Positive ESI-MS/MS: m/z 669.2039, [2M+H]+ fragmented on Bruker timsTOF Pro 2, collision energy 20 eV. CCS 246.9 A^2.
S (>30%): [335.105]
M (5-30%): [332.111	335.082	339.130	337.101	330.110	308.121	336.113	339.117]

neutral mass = 334.0987
formula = C16H18N2O4S
